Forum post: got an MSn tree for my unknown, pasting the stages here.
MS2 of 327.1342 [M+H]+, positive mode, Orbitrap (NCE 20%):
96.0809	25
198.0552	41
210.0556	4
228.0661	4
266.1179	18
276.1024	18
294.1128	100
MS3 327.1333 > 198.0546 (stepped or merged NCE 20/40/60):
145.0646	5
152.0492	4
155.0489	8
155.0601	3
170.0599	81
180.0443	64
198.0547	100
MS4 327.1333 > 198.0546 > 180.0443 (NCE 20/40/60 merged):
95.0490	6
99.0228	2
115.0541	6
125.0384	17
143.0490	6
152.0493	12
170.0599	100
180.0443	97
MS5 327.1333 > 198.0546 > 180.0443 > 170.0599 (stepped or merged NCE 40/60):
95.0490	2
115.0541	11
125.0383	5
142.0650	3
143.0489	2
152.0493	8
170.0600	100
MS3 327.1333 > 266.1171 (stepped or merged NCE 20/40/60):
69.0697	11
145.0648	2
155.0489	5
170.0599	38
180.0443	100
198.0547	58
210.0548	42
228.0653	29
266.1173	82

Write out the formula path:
C18H19N2O4+ -(C6H11NO2)-> C12H8NO2+ -(H2O)-> C12H6NO+
C18H19N2O4+ -(CH3NO2)-> C17H16NO2+
FORMULA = C18H18N2O4
CLASS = Isoquinolones and derivatives
SMILES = O=C(CCCCCN1C(=O)c2cccc3cccc(c23)C1=O)NO
NAME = scriptaid
